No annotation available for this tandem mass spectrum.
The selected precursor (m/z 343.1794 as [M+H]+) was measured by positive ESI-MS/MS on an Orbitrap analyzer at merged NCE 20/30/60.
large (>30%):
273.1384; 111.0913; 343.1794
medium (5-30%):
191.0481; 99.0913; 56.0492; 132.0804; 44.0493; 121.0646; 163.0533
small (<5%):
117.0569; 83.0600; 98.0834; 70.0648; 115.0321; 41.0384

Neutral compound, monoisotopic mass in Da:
342.1726
Calculated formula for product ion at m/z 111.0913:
C6H11N2+
The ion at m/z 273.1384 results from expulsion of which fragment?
C4H6O
Molecular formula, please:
C15H26N4O3S
Compute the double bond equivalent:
5
Which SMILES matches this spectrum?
CCn1cc(S(=O)(=O)N2CCCN(C(=O)C(C)C)CC2)nc1C
